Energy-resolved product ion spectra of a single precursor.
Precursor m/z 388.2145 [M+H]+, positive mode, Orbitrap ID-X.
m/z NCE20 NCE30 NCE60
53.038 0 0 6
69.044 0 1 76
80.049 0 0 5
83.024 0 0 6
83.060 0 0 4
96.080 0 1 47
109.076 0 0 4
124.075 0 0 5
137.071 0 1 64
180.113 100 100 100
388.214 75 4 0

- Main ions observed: 180.113 C9H14N3O+, 137.071 C7H9N2O+, 96.080 C6H10N+, 69.044 C3H5N2+
- State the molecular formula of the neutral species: C20H26FN5O2
- Best-matching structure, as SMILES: Cc1noc(C2CCN(CC(=O)N3CCN(c4ccccc4F)CC3)CC2)n1
